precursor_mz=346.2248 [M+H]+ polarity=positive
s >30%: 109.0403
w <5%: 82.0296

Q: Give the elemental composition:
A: C18H27N5O2
Q: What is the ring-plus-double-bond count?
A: 8
Q: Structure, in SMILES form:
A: Cc1nn(C(C)(C)C)cc1C(=O)NC(c1nc(C2CC2)no1)C(C)C
Q: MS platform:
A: Bruker timsTOF Pro 2
Q: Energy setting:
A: 60 eV
Q: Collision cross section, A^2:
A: 197.2
